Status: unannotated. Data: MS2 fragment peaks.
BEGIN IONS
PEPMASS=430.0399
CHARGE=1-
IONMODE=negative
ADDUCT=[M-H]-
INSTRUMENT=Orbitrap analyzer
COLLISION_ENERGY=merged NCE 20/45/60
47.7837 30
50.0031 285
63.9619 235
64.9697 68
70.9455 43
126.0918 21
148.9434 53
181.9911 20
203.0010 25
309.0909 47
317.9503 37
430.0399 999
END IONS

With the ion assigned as [M-H]-, the free molecule has mass 430.0399 + 1.0073 = 431.0472.
The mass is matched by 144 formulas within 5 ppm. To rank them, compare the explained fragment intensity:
C17H19Cl2N3O4S -0.4 ppm, 97%
C16H19ClN3O5PS 0.0 ppm, 92%
C9H18F4N5O4PS2 -0.5 ppm, 89%
C14H21ClF2N3O2PS2 +0.5 ppm, 89%
C10H18ClF4N5O3S2 -0.9 ppm, 84%
Most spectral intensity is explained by C17H19Cl2N3O4S; it sits at -0.4 ppm with RDBE 9.
Main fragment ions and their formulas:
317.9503 C10H6Cl2N3O3S-, loss of C7H12O
64.9697 HO2S-, loss of C17H17Cl2N3O2
63.9619 O2S-, loss of C17H18Cl2N3O2
Assign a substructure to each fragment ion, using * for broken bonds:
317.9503 *NS(=O)(=O)c1ccc(-n2ncc(Cl)c(Cl)c2=O)cc1
The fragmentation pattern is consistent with O=c1c(Cl)c(Cl)cnn1-c1ccc(S(=O)(=O)NC2CCC(CO)CC2)cc1, formula C17H19Cl2N3O4S.
